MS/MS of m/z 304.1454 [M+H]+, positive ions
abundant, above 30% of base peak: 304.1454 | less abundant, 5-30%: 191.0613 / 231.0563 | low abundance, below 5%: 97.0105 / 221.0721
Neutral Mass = 303.1383
Formula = C16H18FN3O2
Fragments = 231.0563 C12H8FN2O2+, 191.0613 C10H8FN2O+
Groups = amide, benzene ring, pyrimidine, aryl fluoride
Smiles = CC(C)CNC(=O)Cn1cnc(-c2ccc(F)cc2)cc1=O
Instrument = Orbitrap ID-X
Collision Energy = NCE 20%
